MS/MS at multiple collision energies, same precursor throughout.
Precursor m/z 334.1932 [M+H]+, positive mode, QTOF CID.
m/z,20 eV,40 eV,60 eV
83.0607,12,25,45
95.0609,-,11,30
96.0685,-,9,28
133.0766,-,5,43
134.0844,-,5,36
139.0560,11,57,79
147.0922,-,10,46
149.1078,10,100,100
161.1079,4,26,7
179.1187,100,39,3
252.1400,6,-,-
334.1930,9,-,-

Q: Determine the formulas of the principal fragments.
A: 161.1079 C10H13N2+; 149.1078 C9H13N2+; 147.0922 C9H11N2+; 139.0560 C8H8FO+; 134.0844 C8H10N2+; 133.0766 C8H9N2+; 96.0685 C5H8N2+; 95.0609 C5H7N2+
Q: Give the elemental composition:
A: C18H24FN3O2
Q: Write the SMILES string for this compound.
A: COc1ccc(CNC(c2nccn2C)C2CCOCC2)cc1F
